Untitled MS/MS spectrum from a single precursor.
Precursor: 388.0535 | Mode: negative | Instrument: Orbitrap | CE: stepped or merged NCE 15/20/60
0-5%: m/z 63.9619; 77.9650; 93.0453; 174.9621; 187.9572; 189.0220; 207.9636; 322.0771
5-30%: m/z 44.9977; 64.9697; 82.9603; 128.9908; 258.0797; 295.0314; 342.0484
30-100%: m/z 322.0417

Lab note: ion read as [M+HCOO]-, so M = 388.0535 - 44.9982 = 343.0553 Da.
Elemental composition C14H15ClFN3O2S (-1.3 ppm, RDBE 8), picked from 54 formulas within 5 ppm.
With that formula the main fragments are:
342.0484 C14H14ClFN3O2S-, loss of formic acid from the adduct (CH2O2)
322.0417 C14H13ClN3O2S-, loss of CH3FO2
295.0314 C13H12ClN2O2S-, loss of C2H4FNO2
128.9908 C6H3ClF-, loss of C9H13N3O4S
64.9697 HO2S-, loss of C15H15ClFN3O2
Record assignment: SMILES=O=S(=O)(c1cc(Cl)ccc1F)N1CCCC(c2ncc[nH]2)C1; formula=C14H15ClFN3O2S
